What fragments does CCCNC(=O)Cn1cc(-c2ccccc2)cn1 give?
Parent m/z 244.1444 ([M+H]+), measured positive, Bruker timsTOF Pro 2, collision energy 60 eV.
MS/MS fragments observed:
77.039:72[C6H5+] 89.039:2 90.047:3 102.047:17 103.055:100 117.058:6 127.056:6 128.050:3[C9H6N+] 128.063:14 130.066:25 140.050:3[C10H6N+] 157.077:6[C10H9N2+]
CCS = 161.2
